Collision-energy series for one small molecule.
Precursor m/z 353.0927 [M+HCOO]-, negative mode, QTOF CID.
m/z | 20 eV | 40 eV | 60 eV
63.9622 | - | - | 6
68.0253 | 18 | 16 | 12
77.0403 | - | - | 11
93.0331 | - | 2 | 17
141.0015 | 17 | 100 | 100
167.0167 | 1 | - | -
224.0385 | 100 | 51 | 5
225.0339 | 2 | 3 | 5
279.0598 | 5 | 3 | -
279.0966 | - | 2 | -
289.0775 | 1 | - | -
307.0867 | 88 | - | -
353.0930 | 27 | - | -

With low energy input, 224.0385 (C10H10NO3S-) is the prominent product ion; with high energy input, 141.0015 (C6H5O2S-) is.
Formula: C13H16N4O3S
Smiles: O=S(=O)(c1ccccc1)N1CCC(O)(Cn2ccnn2)C1
